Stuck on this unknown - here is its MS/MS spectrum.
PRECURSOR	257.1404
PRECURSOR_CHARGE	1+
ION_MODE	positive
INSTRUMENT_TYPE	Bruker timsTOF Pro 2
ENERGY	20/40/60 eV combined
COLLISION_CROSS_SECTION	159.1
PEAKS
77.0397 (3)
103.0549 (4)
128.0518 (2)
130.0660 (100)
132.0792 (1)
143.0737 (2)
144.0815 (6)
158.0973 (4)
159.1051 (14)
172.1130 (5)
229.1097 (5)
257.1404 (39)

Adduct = [M+H]+
Formula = C14H16N4O
Smiles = O=c1nc(CN2CC3(CCC3)c3ccccc32)[nH][nH]1
Name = 5-({1',2'-dihydrospiro[cyclobutane-1,3'-indol]-1'-yl}methyl)-2,3-dihydro-1H-1,2,4-triazol-3-one
